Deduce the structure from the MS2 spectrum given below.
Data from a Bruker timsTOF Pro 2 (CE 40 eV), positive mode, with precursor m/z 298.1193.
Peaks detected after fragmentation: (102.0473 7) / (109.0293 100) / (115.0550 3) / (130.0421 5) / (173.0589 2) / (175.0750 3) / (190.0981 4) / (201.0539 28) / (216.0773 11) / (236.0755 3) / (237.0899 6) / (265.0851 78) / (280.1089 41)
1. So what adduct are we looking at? [M+H]+
2. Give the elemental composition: C16H15N3O3
3. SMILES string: COc1ccccc1-c1cc(NC(=O)c2ccoc2C)[nH]n1
